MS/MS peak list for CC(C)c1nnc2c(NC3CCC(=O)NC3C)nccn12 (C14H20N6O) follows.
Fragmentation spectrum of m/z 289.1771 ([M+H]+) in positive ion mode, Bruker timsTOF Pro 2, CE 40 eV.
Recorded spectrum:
272.1513 15 C14H18N5O+
230.1408 9 C12H16N5+
228.1258 7 C12H14N5+
218.1404 6 C11H16N5+
202.1092 8 C10H12N5+
178.1090 100 C8H12N5+
175.0981 9 C9H11N4+
161.0826 8 C8H9N4+
112.0762 12 C6H10NO+
109.0513 65
84.0812 9 C5H10N+
82.0405 34
Collision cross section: 176.1
